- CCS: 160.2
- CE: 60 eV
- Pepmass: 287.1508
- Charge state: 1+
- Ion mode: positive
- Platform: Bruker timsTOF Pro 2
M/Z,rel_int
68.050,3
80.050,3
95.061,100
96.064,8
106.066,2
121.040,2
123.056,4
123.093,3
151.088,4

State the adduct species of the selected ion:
[M+H-CH3OH]+
Formula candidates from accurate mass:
C16H22N4O3 (+1.7 ppm), C15H27ClN2O3 (-4.0 ppm), C14H19FN8 (-6.1 ppm), C9H19FN10O2 (+6.6 ppm), C13H26N4O3S (-8.9 ppm); 23 CHNOPSFCl formulas within 10 ppm
Anyone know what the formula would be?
C16H22N4O3
Give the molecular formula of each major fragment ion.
151.088 C8H11N2O+; 123.056 C6H7N2O+; 95.061 C5H7N2+; 80.050 C5H6N+
Determine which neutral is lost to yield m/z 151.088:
C7H8N2O
Structure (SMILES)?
COCc1ccc(C2CCCN2C(=O)NCc2cnn(C)c2)o1
